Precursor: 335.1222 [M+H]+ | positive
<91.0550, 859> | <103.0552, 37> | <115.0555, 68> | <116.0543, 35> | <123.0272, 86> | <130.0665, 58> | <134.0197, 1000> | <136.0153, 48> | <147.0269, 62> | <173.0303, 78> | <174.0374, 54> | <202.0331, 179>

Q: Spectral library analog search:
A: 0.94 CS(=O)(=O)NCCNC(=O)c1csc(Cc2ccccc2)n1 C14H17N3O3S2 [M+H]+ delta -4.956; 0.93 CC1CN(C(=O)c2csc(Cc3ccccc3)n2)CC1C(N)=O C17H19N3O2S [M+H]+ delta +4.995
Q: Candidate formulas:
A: C20H18N2OS (+2.8 ppm), C12H14F4N6O (-4.8 ppm), C13H25ClF2O3S (-9.5 ppm); 76 CHNOPSFCl formulas within 10 ppm
Q: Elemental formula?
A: C20H18N2OS
Q: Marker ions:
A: 91.0550 = benzyl/tropylium
Q: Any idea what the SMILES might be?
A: O=C(c1csc(Cc2ccccc2)n1)N1CCc2ccccc2C1
Q: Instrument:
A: Bruker timsTOF Pro 2
Q: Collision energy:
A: 60 eV
Q: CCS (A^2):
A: 182.4
